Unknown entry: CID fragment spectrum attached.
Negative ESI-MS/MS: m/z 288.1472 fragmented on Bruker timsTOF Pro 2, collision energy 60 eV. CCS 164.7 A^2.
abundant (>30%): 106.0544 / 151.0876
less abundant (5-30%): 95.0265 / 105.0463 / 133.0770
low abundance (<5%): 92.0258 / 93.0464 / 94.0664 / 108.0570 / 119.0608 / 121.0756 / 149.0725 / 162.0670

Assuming [M-H]-, subtracting the adduct gives 288.1472 + 1.0073 = 289.1545 Da for the neutral.
12 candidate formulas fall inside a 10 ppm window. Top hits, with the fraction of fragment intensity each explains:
C11H20FN5O3 -1.9 ppm, 99%
C14H19N5O2 +2.1 ppm, 100%
C12H24N3O3P -3.6 ppm, 99%
Rather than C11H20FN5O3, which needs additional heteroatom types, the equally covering C14H19N5O2 is selected (+2.1 ppm, RDBE 8).
Main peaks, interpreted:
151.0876 C8H11N2O-, loss of C6H7N3O
133.0770 C8H9N2-, loss of C6H9N3O2
106.0544 C6H6N2-, loss of C8H12N3O2
105.0463 C6H5N2-, loss of C8H13N3O2
95.0265 C4H3N2O-, loss of C10H15N3O
94.0664 C6H8N-, loss of C8H10N4O2
92.0258 C4H2N3-, loss of C10H16N2O2
Fragment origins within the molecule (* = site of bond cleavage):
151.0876 *C1CCCOC1c1cn[nH]c1
95.0265 *OC(*)c1cn[nH]c1
92.0258 *N(*)Cc1cc[nH]n1
Verdict: CN(Cc1cc[nH]n1)C(=O)C1CCCOC1c1cn[nH]c1 (formula C14H19N5O2).
